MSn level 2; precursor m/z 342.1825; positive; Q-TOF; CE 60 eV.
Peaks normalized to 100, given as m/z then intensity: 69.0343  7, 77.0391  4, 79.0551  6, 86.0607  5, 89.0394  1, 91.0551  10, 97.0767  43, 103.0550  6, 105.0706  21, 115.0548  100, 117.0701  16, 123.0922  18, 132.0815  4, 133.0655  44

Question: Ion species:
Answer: [M+H]+
Question: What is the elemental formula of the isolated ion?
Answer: C19H24N3O3+
Question: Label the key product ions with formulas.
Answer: 133.0655 C9H9O+, 123.0922 C7H11N2+, 117.0701 C9H9+, 115.0548 C9H7+, 105.0706 C8H9+, 97.0767 C5H9N2+, 91.0551 C7H7+, 69.0343 C4H5O+
Question: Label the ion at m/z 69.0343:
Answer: C4H5O+
Question: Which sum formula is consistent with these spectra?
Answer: C19H23N3O3
Question: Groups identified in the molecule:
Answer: carboxylic acid; amide; benzene ring; pyrazole
Question: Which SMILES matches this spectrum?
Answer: O=C(O)C1CC(NC(=O)CC(C)n2nc(C)cc2C)c2ccccc21
